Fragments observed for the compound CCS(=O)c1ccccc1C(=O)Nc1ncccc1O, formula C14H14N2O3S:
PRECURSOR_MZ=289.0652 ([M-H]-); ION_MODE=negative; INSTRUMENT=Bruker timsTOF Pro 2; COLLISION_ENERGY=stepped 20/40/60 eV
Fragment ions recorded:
m/z 108.0325(49) 109.0402(40) 135.0197(7) 211.0508(33) 243.0231(100) 260.0260(30) 261.0334(20) 289.0646(6).
Ion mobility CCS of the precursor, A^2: 161.3
